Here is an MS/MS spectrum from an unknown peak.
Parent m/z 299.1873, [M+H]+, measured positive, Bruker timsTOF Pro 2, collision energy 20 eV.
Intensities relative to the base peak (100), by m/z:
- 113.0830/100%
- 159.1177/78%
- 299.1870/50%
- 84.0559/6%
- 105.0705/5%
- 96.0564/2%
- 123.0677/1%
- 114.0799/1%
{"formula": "C17H22N4O", "smiles": "Cc1cccc(C2(C(=O)NCc3nncn3C)CCCC2)c1"}
